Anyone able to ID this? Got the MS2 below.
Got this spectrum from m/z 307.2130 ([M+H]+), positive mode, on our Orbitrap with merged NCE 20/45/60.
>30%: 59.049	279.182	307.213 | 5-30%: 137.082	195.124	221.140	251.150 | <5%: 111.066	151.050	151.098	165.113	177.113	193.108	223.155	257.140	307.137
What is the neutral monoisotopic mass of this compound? 306.2056
What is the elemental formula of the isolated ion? C16H27N4O2+
Determine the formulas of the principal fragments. 279.182 C14H23N4O2+; 137.082 C6H9N4+; 59.049 C3H7O+
m/z 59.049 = C3H7O+
What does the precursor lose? C2H4 (ethylene) to 279.182
Give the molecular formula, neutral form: C16H26N4O2
double_bond_equivalents: 6
Which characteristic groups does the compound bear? methoxy, aniline nitrogen, morpholine
Give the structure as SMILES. COCCn1c(C2CCC2)nnc1N1CCOC2(CCC2)C1
